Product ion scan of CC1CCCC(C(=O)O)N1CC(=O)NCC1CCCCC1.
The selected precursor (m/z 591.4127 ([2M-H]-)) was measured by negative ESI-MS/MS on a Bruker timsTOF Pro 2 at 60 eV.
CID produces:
peak_mz    I(rel)
295.203    1000
277.192    319
259.181    25
251.213    338
182.082    23
140.072    23
138.093    69
